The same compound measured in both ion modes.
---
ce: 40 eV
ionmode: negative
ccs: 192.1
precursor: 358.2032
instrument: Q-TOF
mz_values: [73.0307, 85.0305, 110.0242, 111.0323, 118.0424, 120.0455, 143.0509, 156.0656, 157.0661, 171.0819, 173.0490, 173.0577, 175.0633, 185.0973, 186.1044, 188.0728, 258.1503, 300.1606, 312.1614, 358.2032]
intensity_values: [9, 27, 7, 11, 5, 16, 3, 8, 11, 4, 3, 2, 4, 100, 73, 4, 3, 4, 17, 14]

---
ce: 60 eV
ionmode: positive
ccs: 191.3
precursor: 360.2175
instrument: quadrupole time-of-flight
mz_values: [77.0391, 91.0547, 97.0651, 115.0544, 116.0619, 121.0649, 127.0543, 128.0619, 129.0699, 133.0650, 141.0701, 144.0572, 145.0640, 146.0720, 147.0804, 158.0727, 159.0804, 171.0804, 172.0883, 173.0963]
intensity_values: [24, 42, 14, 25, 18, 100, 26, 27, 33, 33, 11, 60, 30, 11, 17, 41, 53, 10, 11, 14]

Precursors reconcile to 359.2105 from 358.2032 as [M-H]-; 359.2102 from 360.2175 as [M+H]+.
What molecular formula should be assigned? C21H29NO4. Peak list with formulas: from the [M-H]- precursor, 312.1614 C19H22NO3-, 186.1044 C13H14O-, 185.0973 C13H13O-, 120.0455 C7H6NO-, 85.0305 C4H5O2-. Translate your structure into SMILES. COc1ccc(C2(C(=O)NCC3(O)CCOC3C)CC3(CCC3)C2)cc1.
